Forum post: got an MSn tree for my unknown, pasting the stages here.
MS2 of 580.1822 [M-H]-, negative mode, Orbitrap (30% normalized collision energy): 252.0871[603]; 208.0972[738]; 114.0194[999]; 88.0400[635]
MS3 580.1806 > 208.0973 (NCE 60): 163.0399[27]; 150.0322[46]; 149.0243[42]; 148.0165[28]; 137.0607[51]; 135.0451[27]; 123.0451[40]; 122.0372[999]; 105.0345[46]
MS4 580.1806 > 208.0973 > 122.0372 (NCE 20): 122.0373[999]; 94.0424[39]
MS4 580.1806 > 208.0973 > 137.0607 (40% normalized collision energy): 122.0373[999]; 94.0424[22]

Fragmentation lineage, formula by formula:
C30H30NO11- -(C19H16O8)-> C11H14NO3- -(C4H8NO)-> C7H6O2-
C30H30NO11- -(C19H16O8)-> C11H14NO3- -(C3H5NO)-> C8H9O2-
Formula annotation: C30H31NO11. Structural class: Phenylpropanoids and polyketides > Depsides and depsidones. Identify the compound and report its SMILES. COc1cc(C)c(C(=O)Oc2cc(C)c(C(=O)Oc3cc(C)c(C(=O)NC(C)C(=O)O)c(O)c3)c(OC)c2)c(OC)c1. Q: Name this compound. Amidepsine E.
